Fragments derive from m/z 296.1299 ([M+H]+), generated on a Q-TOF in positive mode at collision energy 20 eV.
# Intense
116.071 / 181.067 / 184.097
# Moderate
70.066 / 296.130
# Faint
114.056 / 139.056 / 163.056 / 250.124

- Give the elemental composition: C15H18FNO4
- Fragment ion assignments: 250.124 C14H17FNO2+, 181.067 C10H10FO2+, 116.071 C5H10NO2+, 70.066 C4H8N+
- Give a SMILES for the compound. O=C(O)C1CCCN1C(=O)CCCOc1ccccc1F
